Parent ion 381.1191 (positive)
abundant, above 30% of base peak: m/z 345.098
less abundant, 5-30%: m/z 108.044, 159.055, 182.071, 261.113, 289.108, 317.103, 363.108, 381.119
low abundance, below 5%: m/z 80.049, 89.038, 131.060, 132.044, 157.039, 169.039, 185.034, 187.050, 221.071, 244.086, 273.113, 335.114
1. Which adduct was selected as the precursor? [M+H]+
2. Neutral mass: 380.1121
3. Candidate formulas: C19H16N4O5 (-0.6 ppm), C14H19F3N4O3S (-3.1 ppm), C14H24F4O3S2 (+4.0 ppm), C18H19F2N2O3P (+4.4 ppm); 72 CHNOPSFCl formulas within 5 ppm
4. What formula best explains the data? C19H16N4O5
5. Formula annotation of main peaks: 363.108 C19H15N4O4+; 345.098 C19H13N4O3+; 317.103 C18H13N4O2+; 289.108 C17H13N4O+; 182.071 C11H8N3+
6. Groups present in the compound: carboxylic acid; phenol; aniline nitrogen; benzene ring; pyrimidine
7. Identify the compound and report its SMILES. O=C(O)Cc1ccc(Nc2nccc(Nc3ccc(O)c(C(=O)O)c3)n2)cc1
8. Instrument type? Orbitrap ID-X, MSn scans merged into one pseudo-MS2
9. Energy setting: stepped or merged NCE 20/30/40/60
